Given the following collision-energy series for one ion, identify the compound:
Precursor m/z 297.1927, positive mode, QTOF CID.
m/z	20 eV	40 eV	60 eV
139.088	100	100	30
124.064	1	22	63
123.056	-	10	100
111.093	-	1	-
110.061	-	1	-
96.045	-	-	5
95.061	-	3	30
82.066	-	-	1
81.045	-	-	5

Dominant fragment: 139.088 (C7H11N2O+) at low energy, 123.056 (C6H7N2O+) at high energy.
Q: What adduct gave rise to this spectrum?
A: [M+H]+
Q: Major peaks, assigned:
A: 139.088 C7H11N2O+; 124.064 C6H8N2O+; 123.056 C6H7N2O+; 95.061 C5H7N2+
Q: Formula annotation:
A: C14H24N4O3
Q: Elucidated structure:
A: NC(=O)CC1(O)CCCN(Cc2c(C)nn(C)c2OC)C1
